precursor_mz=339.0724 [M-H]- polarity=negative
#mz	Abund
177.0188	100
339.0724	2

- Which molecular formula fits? C15H16O9
- What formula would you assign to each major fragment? 177.0188 C9H5O4-
- State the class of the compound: Coumarins and derivatives / Coumarin glycosides
- Biosynthetic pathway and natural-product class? Shikimates and Phenylpropanoids; Coumarins
- Groups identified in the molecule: phenol; alcohol; glycoside; benzene ring
- Elucidated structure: O=c1ccc2cc(OC3OC(CO)C(O)C(O)C3O)c(O)cc2o1
- Library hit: Esculin
- Where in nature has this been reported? Fraxinus ornus, Fraxinus longicuspis, Taraxacum officinale, Olea europaea, among others
- Instrument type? Orbitrap ID-X
- CE: NCE 30%
